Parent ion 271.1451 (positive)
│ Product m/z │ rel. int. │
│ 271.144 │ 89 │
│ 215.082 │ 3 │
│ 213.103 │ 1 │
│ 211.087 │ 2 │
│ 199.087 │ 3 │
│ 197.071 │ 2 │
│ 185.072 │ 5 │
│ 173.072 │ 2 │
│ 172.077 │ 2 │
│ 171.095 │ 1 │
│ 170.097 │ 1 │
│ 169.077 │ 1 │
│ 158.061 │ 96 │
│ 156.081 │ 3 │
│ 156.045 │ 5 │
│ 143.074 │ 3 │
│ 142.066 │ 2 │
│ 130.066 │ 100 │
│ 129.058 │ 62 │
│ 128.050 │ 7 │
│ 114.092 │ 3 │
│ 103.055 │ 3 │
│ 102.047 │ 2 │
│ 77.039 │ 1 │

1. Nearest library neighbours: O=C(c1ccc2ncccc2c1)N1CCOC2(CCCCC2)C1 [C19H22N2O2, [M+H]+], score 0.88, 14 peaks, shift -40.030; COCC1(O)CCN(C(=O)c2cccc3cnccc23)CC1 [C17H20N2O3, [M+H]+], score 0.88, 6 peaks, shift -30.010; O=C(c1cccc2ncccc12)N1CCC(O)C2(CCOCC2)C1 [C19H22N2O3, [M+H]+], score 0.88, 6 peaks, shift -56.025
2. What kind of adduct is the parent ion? [M+H]+
3. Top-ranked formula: C16H18N2O2
4. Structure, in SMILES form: CC1COCCN(C(=O)c2ccc3ncccc3c2)C1
5. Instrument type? Bruker timsTOF Pro 2
6. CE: 40 eV
7. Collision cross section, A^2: 168.4
